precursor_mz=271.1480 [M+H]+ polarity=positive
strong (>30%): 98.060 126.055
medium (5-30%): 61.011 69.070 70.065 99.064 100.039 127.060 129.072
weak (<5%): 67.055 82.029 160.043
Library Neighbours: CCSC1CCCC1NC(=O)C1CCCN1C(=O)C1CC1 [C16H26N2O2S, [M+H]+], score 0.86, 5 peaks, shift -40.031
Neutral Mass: 270.1402
Candidate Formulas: C11H16F2N6 (+1.0 ppm), C13H22N2O2S (+1.9 ppm), C18H19FO (-4.7 ppm), C10H21ClF2N4 (-5.8 ppm); 16 CHNOPSFCl formulas within 10 ppm
Formula: C13H22N2O2S
Fragments: 126.055 C6H8NO2+, 98.060 C5H8NO+, 69.070 C5H9+
Diagnostic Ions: 70.065 = pyrrolinium (proline/pyrrolidine immonium)
Smiles: CN1CC(C(=O)NCCSC2CCCC2)CC1=O
Instrument: Bruker timsTOF Pro 2
Collision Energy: 40 eV
Ccs: 169.0
